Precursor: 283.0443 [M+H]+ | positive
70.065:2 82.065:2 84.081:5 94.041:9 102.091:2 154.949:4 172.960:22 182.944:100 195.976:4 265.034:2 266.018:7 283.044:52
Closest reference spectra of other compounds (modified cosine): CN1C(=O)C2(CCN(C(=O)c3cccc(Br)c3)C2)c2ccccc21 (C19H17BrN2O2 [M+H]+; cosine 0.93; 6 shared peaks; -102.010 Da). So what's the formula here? C12H15BrN2O. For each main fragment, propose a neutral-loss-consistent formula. 266.018 C12H13BrNO+; 182.944 C7H4BrO+; 94.041 C6H6O+. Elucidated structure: NCC1CCN(C(=O)c2ccc(Br)cc2)C1. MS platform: Orbitrap ID-X. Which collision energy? stepped or merged NCE 20/30/60.
